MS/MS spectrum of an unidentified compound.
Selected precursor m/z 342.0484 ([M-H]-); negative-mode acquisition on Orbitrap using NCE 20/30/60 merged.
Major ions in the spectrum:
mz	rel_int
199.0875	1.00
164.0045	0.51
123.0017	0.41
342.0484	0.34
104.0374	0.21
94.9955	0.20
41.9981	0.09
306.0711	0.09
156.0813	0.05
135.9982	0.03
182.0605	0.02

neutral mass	343.0546
precursor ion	C17H13ClN3OS-
fragments	306.0711 C17H12N3OS-; 199.0875 C12H11N2O-; 123.0017 C5H3N2S-; 94.9955 C5H3S-; 41.9981 CNO-
neutral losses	ClH (hydrogen chloride) to 306.0711
diagnostic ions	41.9981 = cyanate
formula	C17H14ClN3OS
rdbe	12
groups	amide; aniline nitrogen; benzene ring; thiophene; aryl chloride
smiles	O=C(CNc1cccc2ccccc12)NN=Cc1ccc(Cl)s1
